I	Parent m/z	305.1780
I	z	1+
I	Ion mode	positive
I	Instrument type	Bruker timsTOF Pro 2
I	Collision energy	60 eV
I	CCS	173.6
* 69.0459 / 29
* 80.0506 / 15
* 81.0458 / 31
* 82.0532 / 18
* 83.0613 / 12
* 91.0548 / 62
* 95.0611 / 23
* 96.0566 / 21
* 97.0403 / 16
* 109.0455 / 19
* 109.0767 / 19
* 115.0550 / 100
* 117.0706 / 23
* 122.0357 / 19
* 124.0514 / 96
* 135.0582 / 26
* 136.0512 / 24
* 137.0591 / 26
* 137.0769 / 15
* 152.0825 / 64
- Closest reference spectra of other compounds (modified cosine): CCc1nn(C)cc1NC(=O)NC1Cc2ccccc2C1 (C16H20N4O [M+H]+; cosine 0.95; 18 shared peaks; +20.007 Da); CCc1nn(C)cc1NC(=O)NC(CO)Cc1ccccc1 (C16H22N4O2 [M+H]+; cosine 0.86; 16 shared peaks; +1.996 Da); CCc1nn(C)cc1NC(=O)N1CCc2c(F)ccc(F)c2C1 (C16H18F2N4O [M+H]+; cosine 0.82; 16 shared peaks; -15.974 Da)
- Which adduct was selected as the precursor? [M+H]+
- Neutral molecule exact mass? 304.1699
- Identify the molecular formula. C16H21FN4O
- Can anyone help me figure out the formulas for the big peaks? 152.0825 C7H10N3O+, 137.0591 C6H7N3O+, 124.0514 C5H6N3O+, 91.0548 C7H7+, 69.0459 C3H5N2+
- Neutral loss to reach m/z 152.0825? C9H12FN
- Which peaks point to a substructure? 109.0455 = fluorobenzyl, 91.0548 = benzyl/tropylium
- Propose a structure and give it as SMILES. CCc1nn(C)cc1NC(=O)NC(C)c1ccc(C)c(F)c1
